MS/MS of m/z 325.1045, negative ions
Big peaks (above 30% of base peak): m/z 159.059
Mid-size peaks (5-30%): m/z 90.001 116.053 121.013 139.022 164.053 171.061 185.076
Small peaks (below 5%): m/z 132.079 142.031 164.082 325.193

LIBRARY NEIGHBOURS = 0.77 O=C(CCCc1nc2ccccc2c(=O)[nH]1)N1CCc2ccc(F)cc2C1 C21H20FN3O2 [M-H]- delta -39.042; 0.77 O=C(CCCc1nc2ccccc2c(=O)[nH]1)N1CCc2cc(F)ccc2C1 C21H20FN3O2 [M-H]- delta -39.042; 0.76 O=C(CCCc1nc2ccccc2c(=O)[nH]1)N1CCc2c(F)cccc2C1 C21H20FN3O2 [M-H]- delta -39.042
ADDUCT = [M-H]-
NEUTRAL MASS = 326.1123
FORMULA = C15H22N2O2S2
SMILES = O=C(NCCS(=O)Cc1ccccc1)NC1CCCSC1
INSTRUMENT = Bruker timsTOF Pro 2
COLLISION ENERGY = 20 eV
CCS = 180.4
